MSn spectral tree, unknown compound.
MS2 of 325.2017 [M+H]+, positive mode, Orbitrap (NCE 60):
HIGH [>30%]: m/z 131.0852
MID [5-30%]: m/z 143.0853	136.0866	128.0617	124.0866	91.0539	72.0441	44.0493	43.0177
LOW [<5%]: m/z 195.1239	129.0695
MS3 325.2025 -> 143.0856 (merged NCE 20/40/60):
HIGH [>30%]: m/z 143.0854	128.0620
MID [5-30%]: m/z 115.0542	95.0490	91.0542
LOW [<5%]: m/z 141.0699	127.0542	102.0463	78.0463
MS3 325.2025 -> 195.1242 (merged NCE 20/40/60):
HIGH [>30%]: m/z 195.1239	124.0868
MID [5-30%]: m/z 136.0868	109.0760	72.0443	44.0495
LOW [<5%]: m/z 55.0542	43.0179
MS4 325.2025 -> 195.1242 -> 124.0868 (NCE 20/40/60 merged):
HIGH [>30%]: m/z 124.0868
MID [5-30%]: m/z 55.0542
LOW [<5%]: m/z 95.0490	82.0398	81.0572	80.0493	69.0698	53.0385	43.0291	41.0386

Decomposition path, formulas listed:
C19H25N4O+ -(C8H14N4O)-> C11H11+
C19H25N4O+ -(C10H10)-> C9H15N4O+ -(C3H5NO)-> C6H10N3+
Q: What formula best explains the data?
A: C19H24N4O
Q: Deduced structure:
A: CN(C(=O)Cn1nnc2c1CCCC2)C1CCCc2ccccc21
